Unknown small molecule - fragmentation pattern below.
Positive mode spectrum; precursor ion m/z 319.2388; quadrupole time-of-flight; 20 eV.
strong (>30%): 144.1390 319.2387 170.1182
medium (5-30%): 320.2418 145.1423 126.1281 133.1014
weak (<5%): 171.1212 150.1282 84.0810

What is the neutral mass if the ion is [M+H]+? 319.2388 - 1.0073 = 318.2315 Da.
We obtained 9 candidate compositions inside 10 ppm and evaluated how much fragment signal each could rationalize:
C12H30N8S +0.3 ppm, 8%
C16H31FN2O3 -1.1 ppm, 76%
C19H30N2O2 +2.5 ppm, 81%
C12H27FN8O +7.3 ppm, 59%
C16H34N2O2S -8.1 ppm, 79%
Highest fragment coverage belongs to C19H30N2O2, which deviates by +2.5 ppm and has RDBE 6.
Which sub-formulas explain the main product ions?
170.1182 C9H16NO2+, loss of C10H15N
150.1282 C10H16N+, loss of C9H15NO2
144.1390 C8H18NO+, loss of C11H13NO
133.1014 C10H13+, loss of C9H18N2O2
126.1281 C8H16N+, loss of C11H15NO2
Record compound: N-[2-(2,6-dimethylphenyl)ethyl]-4-ethyl-4-(hydroxymethyl)piperidine-1-carboxamide [C19H30N2O2] CCC1(CO)CCN(C(=O)NCCc2c(C)cccc2C)CC1
